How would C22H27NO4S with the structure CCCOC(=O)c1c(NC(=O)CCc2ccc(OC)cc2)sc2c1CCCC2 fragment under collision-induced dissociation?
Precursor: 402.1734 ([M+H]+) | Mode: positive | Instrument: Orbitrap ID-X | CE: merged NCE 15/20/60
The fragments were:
30-100%: [121.064 [C8H9O+] 342.116 [C19H20NO3S+]]
5-30%: [180.048 [C9H10NOS+] 198.058 [C9H12NO2S+] 240.105 [C12H18NO2S+] 402.173 [C22H28NO4S+]]
0-5%: [154.068 [C8H12NS+]]
